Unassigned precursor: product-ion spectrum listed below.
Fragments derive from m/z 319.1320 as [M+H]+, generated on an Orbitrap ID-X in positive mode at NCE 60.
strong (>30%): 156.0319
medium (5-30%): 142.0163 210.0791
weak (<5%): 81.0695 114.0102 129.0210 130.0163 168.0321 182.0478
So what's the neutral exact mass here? 318.1247. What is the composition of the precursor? C16H20ClN4O+. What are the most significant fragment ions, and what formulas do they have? 210.0791 C10H13ClN3+, 182.0478 C8H9ClN3+, 156.0319 C6H7ClN3+, 142.0163 C5H5ClN3+, 81.0695 C6H9+. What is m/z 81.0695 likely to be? C6H9+. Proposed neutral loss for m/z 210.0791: C6H7NO. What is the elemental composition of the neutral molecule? C16H19ClN4O. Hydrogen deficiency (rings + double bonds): 9. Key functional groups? pyridine; piperidine; pyrimidine; aryl chloride. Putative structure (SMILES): Cc1cccc(OCC2CCCN(c3ncc(Cl)cn3)C2)n1.
